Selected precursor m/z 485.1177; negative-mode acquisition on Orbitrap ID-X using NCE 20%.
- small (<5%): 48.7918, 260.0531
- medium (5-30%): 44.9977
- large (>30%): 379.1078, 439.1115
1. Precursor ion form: [M+HCOO]-
2. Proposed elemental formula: C18H24N4O5S2
3. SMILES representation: c1(OC)cc(NC(=O)c2cn(CC)nc2S(=O)(=O)N2CCSCC2)cc(OC)c1
4. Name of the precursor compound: N-(3,5-DIMETHOXYPHENYL)-1-ETHYL-3-(THIOMORPHOLINE-4-SULFONYL)-1H-PYRAZOLE-4-CARBOXAMIDE
